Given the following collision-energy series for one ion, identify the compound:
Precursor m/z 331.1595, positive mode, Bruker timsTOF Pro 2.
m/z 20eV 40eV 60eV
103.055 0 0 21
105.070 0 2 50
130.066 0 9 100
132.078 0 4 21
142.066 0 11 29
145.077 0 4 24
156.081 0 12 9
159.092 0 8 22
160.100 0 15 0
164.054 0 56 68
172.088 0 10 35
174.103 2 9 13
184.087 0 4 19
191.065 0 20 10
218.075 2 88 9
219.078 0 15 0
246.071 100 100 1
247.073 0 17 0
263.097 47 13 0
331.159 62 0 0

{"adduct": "[M+H]+", "fragments": "263.097 C12H15N4OS+, 246.071 C12H12N3OS+, 218.075 C11H12N3S+, 174.103 C10H12N3+, 172.088 C10H10N3+, 105.070 C8H9+, 103.055 C8H7+", "formula": "C17H22N4OS", "smiles": "c1(C)ccc(C)c(-n2cnnc2SCC(=O)NC(C)C2CC2)c1"}
